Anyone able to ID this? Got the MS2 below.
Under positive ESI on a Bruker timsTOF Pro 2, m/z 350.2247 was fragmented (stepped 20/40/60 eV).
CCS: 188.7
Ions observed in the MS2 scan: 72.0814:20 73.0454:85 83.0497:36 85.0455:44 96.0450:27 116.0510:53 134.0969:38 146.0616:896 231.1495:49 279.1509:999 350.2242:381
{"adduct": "[M+H]+", "formula": "C19H28FN3O2", "groups": "alcohol; tertiary amine; urea; benzene ring; pyrrolidine", "smiles": "Cc1ccc(C(CNC(=O)N2CCC(F)(CO)C2)N2CCCC2)cc1"}
